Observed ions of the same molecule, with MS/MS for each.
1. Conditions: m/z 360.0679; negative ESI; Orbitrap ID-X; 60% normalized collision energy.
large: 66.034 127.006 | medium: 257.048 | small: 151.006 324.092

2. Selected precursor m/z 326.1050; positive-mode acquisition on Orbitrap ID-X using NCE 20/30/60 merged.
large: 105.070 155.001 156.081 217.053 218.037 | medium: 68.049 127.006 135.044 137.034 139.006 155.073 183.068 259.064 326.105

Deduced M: 325.0985 from 360.0679 as [M+Cl]-, 325.0977 from 326.1050 as [M+H]+.
1. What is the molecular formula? C18H16ClN3O
2. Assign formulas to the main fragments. from the [M+Cl]- precursor, 257.048 C14H10ClN2O-, 66.034 C4H4N-
3. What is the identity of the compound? EiM08-39230
4. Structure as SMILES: O=C(CC(c1ccccc1)n1cccc1)Nc1ccc(Cl)nc1
